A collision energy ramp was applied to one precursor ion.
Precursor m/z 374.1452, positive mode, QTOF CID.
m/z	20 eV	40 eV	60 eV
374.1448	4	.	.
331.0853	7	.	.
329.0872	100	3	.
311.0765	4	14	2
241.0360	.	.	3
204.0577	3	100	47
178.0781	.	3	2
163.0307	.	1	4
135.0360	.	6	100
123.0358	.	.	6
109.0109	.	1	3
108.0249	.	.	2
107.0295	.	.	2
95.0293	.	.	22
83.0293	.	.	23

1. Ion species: [M+H]+
2. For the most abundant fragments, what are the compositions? 329.0872 C16H14FN4OS+; 311.0765 C16H12FN4S+; 204.0577 C10H7FN3O+; 95.0293 C6H4F+
3. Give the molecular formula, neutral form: C18H20FN5OS
4. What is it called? N-[2-(dimethylamino)-2-(thiophen-2-yl)ethyl]-1-(4-fluorophenyl)-5-methyl-1H-1,2,4-triazole-3-carboxamide
5. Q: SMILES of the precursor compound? c1(F)ccc(-n2nc(C(=O)NCC(c3cccs3)N(C)C)nc2C)cc1
